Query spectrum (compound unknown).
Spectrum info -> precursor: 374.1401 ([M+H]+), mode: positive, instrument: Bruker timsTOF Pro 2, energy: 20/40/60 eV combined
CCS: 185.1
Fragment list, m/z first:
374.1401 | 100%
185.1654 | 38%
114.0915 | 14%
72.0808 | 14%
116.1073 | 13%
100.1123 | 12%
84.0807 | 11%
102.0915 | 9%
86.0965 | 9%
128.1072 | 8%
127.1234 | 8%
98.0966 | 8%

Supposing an [M+H]+ ion, M works out to 374.1401 - 1.0073 = 373.1328 Da.
formula_candidates=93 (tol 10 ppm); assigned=C17H25Cl2N3O2; error=+1.2 ppm; rdbe=6
My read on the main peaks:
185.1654 C10H21N2O+, loss of C7H5Cl2NO
116.1073 C6H14NO+, loss of C11H12Cl2N2O
114.0915 C6H12NO+, loss of C11H14Cl2N2O
102.0915 C5H12NO+, loss of C12H14Cl2N2O
100.1123 C6H14N+, loss of C11H12Cl2N2O2
84.0807 C5H10N+, loss of C12H16Cl2N2O2
72.0808 C4H10N+, loss of C13H16Cl2N2O2
Q: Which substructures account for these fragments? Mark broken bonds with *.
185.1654 *C(C)N1CCCN(C(C)CO)CC1
The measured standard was N-(2,3-dichlorophenyl)-2-[4-(1-hydroxypropan-2-yl)-1,4-diazepan-1-yl]propanamide (C17H25Cl2N3O2), SMILES CC(CO)N1CCCN(C(C)C(=O)Nc2cccc(Cl)c2Cl)CC1.
